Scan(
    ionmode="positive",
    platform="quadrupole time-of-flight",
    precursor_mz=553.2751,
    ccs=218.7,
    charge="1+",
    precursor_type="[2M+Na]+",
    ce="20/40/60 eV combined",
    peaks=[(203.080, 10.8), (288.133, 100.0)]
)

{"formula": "C13H19N3O3", "name": "3-[1-(1-cyclopentyl-1H-pyrazol-3-yl)-N-methylformamido]propanoic acid", "smiles": "CN(CCC(=O)O)C(=O)c1ccn(C2CCCC2)n1"}
